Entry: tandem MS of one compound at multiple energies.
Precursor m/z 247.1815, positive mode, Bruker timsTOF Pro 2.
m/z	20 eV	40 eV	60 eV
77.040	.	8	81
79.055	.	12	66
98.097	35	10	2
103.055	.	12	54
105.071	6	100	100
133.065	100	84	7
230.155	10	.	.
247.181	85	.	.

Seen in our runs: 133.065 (C9H9O+) tops the low-energy scan, 105.071 (C8H9+) tops the high-energy scan.
{"adduct": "[M+H]+", "fragments": "133.065 C9H9O+, 105.071 C8H9+, 103.055 C8H7+, 98.097 C6H12N+, 79.055 C6H7+, 77.040 C6H5+", "formula": "C15H22N2O", "smiles": "Cc1ccc(C)c(C(=O)NC2CNCCC2C)c1"}
